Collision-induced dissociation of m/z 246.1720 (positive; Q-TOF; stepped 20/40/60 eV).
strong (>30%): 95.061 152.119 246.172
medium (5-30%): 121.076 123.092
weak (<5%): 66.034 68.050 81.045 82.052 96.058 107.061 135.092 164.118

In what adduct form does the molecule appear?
[M+H]+
Molecular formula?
C13H19N5
What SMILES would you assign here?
c1(C)n[nH]cc1CNCC1CCc2nccn2C1
